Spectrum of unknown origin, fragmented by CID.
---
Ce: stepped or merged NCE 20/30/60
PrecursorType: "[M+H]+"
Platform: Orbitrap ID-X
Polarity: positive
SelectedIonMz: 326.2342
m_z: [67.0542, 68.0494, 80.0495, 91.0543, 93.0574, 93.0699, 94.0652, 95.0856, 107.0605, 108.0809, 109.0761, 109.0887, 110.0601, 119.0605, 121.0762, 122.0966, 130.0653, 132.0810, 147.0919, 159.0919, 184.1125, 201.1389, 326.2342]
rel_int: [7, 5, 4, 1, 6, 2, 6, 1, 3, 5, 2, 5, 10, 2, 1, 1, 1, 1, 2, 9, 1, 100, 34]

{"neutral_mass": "325.2266", "precursor_ion": "C19H28N5+", "fragments": "201.1389 C13H17N2+, 159.0919 C10H11N2+, 109.0887 C7H11N+, 108.0809 C7H10N+, 94.0652 C6H8N+, 93.0574 C6H7N+, 68.0494 C4H6N+, 67.0542 C5H7+", "formula": "C19H27N5", "rdbe": "9", "groups": "tertiary amine; pyridine; piperidine; pyrrolidine", "smiles": "CC(C)(C)c1cn(C2CC3CCC(C2)N3Cc2ccccn2)nn1"}
